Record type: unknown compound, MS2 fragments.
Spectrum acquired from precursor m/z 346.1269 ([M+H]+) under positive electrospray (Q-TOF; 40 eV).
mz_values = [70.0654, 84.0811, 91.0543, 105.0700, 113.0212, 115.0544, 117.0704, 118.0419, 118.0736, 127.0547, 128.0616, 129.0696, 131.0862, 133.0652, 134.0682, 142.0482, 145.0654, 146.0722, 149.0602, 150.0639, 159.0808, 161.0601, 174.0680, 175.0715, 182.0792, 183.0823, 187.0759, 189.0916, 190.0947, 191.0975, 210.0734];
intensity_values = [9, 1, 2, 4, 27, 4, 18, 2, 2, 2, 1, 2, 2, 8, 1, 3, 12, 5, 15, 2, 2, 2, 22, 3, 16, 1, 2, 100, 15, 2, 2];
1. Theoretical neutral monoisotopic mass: 345.1188
2. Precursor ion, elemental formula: C16H19F3NO4+
3. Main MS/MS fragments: 182.0792 C7H11F3NO+, 174.0680 C11H10O2+, 149.0602 C9H9O2+, 133.0652 C9H9O+, 117.0704 C9H9+, 115.0544 C9H7+, 113.0212 C3H4F3O+, 70.0654 C4H8N+
4. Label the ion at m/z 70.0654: C4H8N+
5. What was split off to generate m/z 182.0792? C9H8O3
6. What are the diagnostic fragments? 70.0654 = pyrrolinium (proline/pyrrolidine immonium)
7. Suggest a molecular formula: C16H18F3NO4
8. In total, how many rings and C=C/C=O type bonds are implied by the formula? 7
9. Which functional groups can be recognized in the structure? amide, benzene ring, pyrrolidine, trifluoromethyl
10. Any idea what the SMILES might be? O=C(COCC(F)(F)F)N1CCCC1c1cccc2c1OCCO2
